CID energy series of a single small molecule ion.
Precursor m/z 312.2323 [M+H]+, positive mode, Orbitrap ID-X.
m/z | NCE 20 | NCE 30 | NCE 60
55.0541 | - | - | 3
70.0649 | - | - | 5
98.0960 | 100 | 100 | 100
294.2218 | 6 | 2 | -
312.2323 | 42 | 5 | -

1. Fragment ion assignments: 98.0960 C6H12N+
2. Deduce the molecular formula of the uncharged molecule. C21H29NO
3. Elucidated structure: OC(CCN1CCCCC1)(c1ccccc1)C1CC2C=CC1C2
4. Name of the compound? biperiden
